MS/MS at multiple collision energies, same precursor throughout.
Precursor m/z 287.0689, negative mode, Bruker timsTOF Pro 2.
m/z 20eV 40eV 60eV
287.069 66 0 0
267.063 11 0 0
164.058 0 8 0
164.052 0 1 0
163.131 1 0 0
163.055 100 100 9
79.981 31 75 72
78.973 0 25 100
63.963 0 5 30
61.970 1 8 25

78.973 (HNO2S-) becomes the base peak at high energy, while 163.055 (C5H11N2O2S-) holds that role at low energy.
1. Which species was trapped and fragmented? [M-H]-
2. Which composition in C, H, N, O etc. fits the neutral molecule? C9H15F3N2O3S
3. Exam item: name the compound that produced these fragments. 1-(4,4,4-trifluorobutanoyl)piperidine-3-sulfonamide
4. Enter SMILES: NS(=O)(=O)C1CCCN(C(=O)CCC(F)(F)F)C1
